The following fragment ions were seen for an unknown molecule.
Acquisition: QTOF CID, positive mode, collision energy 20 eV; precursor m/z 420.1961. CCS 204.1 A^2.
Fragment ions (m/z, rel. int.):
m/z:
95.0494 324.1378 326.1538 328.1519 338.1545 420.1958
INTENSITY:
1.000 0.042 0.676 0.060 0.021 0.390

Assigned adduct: [M+H]+. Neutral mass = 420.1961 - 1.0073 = 419.1888 Da.
formula_candidates=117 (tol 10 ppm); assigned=C21H29N3O4S; error=+2.3 ppm; rdbe=9
So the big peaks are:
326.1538 C15H24N3O3S+, loss of C6H6O
324.1378 C15H22N3O3S+, loss of C6H8O
95.0494 C6H7O+, loss of C15H23N3O3S
For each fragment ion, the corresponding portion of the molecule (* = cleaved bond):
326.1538 *N(CCN(C)C)S(=O)(=O)c1ccc2c(c1)CC(C)N2C(C)=O
324.1378 *N(CCN(C)C)S(=O)(=O)c1ccc2c(c1)CC(C)N2C(C)=O
95.0494 *Cc1ccc(C)o1
We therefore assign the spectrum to CC(=O)N1c2ccc(S(=O)(=O)N(CCN(C)C)Cc3ccc(C)o3)cc2CC1C, a compound of formula C21H29N3O4S.
